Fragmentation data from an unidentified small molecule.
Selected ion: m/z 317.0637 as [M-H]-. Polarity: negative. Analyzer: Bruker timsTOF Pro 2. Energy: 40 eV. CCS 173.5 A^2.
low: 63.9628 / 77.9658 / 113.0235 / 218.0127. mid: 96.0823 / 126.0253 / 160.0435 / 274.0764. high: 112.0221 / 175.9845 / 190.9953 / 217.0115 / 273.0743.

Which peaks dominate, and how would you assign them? 273.0743 C11H17N2O2S2-; 175.9845 C5H6NO2S2-; 112.0221 C5H6NS-
Which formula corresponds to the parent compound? C12H18N2O4S2
What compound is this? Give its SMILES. CCc1ncc(S(=O)(=O)N2CC(C(=O)O)CCC2C)s1
Title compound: 1-[(2-ethyl-1,3-thiazol-5-yl)sulfonyl]-6-methylpiperidine-3-carboxylic acid
